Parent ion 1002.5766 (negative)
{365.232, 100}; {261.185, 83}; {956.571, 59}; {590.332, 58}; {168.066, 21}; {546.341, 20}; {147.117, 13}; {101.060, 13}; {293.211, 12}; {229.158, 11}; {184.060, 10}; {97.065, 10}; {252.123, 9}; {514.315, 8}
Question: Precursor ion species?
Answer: [M+HCOO]-
Question: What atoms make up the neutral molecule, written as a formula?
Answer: C53H83NO14
Question: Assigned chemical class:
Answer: Macrolide lactams
Question: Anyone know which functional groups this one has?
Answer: lactone; lactam; ketone; alcohol; methoxy; piperidine
Question: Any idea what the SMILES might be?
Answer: COC1CC2CCC(C)C(O)(O2)C(=O)C(=O)N2CCCCC2C(=O)OC(C(C)CC2CCC(OCCO)C(OC)C2)CC(=O)C(C)C=C(C)C(O)C(OC)C(=O)C(C)CC(C)C=CC=CC=C1C
Question: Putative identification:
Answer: 001, RAD
Question: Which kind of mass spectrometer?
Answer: Orbitrap ID-X
Question: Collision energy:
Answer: 20% (normalized)
